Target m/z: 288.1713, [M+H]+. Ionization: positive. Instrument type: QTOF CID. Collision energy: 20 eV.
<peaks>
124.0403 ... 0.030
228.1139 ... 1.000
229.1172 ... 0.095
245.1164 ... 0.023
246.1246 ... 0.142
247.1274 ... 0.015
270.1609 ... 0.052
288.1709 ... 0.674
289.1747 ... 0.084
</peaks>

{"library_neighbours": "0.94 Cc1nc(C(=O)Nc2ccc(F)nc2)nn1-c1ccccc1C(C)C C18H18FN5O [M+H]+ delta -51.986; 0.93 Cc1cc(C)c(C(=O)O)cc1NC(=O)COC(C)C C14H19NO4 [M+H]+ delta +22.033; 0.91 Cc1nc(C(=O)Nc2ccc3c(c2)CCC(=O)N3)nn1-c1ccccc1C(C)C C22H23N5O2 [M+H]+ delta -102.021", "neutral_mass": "287.1634", "candidate_formulas": "C7H23FN7O2P (+1.9 ppm), C16H21N3O2 (+2.3 ppm), C15H26ClNO2 (-4.1 ppm), C13H25N3O2S (-9.5 ppm); 14 CHNOPSFCl formulas within 10 ppm", "formula": "C16H21N3O2", "precursor_ion": "C16H22N3O2+", "fragments": "270.1609 C16H20N3O+; 246.1246 C13H16N3O2+; 228.1139 C13H14N3O+", "neutral_losses": "H2O (water) to 270.1609; C3H6 (propene) to 246.1246", "smiles": "Cc1nc(C(=O)Nc2ccccc2N(C)C(C)C)c(C)o1"}
